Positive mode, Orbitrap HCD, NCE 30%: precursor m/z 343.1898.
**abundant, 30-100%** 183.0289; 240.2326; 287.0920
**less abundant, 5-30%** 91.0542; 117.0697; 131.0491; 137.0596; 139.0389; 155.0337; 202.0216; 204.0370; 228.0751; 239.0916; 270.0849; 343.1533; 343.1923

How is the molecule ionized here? [M+H]+
So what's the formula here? C21H26O4
